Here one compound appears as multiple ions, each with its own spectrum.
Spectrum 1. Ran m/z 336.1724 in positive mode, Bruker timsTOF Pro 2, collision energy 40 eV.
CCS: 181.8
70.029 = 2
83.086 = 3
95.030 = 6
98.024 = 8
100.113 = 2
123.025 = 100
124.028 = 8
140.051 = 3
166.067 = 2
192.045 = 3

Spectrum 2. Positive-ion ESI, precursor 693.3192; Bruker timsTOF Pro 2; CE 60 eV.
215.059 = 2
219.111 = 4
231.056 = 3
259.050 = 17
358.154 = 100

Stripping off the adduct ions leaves 335.1651 from 336.1724 as [M+H]+; 335.1650 from 693.3192 as [2M+Na]+.
{"formula": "C17H22FN3O3", "fragments": "from the [M+H]+ precursor, 123.025 C7H4FO+; 98.024 C4H4NO2+; 95.030 C6H4F+; 83.086 C6H11+", "smiles": "NC(=O)CC(NC(=O)c1ccccc1F)C(=O)NC1CCCCC1"}
